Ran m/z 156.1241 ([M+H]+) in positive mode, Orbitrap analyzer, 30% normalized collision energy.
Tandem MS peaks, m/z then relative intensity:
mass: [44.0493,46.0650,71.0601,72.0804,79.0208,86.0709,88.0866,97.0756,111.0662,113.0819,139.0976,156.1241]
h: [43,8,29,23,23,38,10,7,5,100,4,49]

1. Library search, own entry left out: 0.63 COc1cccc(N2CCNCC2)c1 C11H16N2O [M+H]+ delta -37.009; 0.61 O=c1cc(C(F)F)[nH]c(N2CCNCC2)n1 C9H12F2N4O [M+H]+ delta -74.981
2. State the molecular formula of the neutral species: C6H13N5
3. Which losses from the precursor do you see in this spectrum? C2H7N (dimethylamine or ethylamine) to 111.0662
4. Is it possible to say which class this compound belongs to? Aminotriazines
5. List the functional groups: guanidine
6. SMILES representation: CC1N=C(N)NC(N(C)C)=N1
